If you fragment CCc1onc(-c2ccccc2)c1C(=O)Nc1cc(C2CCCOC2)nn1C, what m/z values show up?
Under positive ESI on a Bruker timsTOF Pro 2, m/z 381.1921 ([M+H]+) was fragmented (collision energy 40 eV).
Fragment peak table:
116.0498 3 C8H6N+
136.0510 10 C6H6N3O+
144.0447 100 C9H6NO+
164.1185 3 C9H14N3+
174.0918 6 C11H12NO+
178.0979 2 C9H12N3O+
182.1290 6 C9H16N3O+
190.0977 18 C10H12N3O+
200.0709 6 C12H10NO2+
208.1083 23 C10H14N3O2+
283.1556 3 C16H19N4O+
309.1348 5 C17H17N4O2+
363.1818 3 C21H23N4O2+
381.1927 6 C21H25N4O3+
CCS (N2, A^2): 197.2
